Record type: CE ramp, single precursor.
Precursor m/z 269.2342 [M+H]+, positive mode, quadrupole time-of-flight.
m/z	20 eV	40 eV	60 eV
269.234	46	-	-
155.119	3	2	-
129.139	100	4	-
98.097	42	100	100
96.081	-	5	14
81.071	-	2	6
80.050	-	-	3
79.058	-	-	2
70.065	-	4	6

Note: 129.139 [C7H17N2+] is the top peak at low CE, replaced by 98.097 [C6H12N+] once the energy is high.
Q: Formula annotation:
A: C14H28N4O
Q: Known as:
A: 1-[3-(aminomethyl)cyclopentyl]-3-methyl-3-[(1-methylpyrrolidin-2-yl)methyl]urea
Q: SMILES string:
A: CN(CC1CCCN1C)C(=O)NC1CCC(CN)C1
